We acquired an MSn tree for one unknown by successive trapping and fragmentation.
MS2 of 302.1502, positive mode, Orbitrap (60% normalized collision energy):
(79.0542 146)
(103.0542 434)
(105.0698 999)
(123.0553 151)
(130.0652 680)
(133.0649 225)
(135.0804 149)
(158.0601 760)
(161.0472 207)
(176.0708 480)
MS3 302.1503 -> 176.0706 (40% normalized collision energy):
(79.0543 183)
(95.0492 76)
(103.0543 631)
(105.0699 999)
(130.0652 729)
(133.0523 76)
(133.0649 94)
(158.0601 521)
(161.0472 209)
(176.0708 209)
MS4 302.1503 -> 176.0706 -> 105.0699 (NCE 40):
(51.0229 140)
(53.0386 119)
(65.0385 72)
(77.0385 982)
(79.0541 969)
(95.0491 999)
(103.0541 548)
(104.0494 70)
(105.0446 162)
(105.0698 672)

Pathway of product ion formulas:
C16H20N3O3+ -(C6H10N2O)-> C10H10NO2+ -(C2HNO2)-> C8H9+
1. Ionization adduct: [M+H]+
2. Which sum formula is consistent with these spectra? C16H19N3O3
3. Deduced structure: CCc1onc(C)c1NC(=O)N1CCc2ccc(O)cc2C1
